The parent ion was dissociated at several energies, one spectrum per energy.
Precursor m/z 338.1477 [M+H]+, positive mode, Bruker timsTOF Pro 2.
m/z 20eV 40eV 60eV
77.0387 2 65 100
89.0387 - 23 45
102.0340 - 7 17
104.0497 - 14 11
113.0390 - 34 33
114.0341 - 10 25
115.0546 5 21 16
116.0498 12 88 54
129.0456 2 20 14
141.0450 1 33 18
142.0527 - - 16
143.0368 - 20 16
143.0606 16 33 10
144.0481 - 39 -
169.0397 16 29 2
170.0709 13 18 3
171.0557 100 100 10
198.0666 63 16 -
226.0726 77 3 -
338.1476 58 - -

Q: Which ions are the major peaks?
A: 226.0726 C11H8N5O+, 77.0387 C6H5+
Q: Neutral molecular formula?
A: C15H15N9O
Q: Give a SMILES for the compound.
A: CCCn1nnnc1Cn1nnc2c(cnn2-c2ccccc2)c1=O
